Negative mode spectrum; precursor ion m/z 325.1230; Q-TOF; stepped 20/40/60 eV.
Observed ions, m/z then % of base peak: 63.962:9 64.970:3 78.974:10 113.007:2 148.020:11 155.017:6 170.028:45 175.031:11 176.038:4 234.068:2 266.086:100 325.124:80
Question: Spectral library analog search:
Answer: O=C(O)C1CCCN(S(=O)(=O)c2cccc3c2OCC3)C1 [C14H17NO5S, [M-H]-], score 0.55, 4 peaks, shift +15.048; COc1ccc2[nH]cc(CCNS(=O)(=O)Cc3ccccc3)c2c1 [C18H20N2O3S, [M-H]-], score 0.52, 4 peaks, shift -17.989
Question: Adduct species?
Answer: [M-H]-
Question: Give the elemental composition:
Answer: C15H22N2O4S
Question: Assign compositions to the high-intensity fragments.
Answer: 266.086 C13H16NO3S-, 176.038 C6H10NO3S-, 170.028 C7H8NO2S-, 155.017 C7H7O2S-, 78.974 HNO2S-, 64.970 HO2S-, 63.962 O2S-
Question: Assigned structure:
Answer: NC(=O)CC(NS(=O)(=O)Cc1ccccc1)C1CCOCC1
Question: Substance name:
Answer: 3-(oxan-4-yl)-3-(phenylmethanesulfonamido)propanamide
